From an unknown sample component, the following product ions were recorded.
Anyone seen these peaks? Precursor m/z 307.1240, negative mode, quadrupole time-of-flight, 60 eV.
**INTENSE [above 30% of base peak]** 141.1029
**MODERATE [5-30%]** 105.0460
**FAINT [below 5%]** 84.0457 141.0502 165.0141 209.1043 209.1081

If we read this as [M-H]-, the neutral should be 307.1240 + 1.0073 = 308.1313 Da.
35 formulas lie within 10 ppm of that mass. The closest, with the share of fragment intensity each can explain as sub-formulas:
C14H20N4O2S +1.9 ppm, 100%
C11H18F2N4O4 +5.4 ppm, 100%
C16H21ClN2O2 +6.9 ppm, 98%
Coverage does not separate C14H20N4O2S from C11H18F2N4O4; the formula is C14H20N4O2S (+1.9 ppm, RDBE 7).
Key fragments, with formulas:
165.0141 C7H5N2OS-, loss of C7H14N2O
141.1029 C7H13N2O-, loss of C7H6N2OS
141.0502 C6H9N2S-, loss of C8H10N2O2
105.0460 C6H5N2-, loss of C8H14N2O2S
Formula C14H20N4O2S - structure NC(=O)CC1CCN(C(=O)Nc2nc(C3CC3)cs2)CC1.
